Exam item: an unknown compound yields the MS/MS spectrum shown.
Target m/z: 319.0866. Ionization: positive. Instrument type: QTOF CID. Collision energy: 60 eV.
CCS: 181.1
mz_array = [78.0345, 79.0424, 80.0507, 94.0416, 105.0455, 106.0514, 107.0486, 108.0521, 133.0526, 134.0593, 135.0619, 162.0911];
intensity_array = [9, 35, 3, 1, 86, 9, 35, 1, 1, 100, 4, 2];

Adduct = [M+H]+
Formula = C14H14N4O3S
Groups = aniline nitrogen, sulfonamide, benzene ring
Smiles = CCOc1cccc(S(=O)(=O)Nc2ccc3[nH]nnc3c2)c1
